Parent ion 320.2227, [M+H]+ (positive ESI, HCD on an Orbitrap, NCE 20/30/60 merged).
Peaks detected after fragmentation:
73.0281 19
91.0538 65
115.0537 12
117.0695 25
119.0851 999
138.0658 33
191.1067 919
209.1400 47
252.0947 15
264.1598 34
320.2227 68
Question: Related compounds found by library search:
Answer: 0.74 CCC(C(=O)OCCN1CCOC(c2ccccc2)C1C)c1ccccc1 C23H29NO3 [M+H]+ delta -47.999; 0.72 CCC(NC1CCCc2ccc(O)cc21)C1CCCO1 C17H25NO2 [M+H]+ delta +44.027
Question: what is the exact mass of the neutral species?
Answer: 319.2147
Question: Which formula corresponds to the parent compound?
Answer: C19H29NO3
Question: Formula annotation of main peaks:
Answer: 191.1067 C12H15O2+; 119.0851 C9H11+; 91.0538 C7H7+
Question: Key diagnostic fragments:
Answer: 91.0538 = benzyl/tropylium
Question: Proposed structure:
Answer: Cc1cc(CNC2CCOC(C)(C)C2)c(C)cc1C1OCCO1
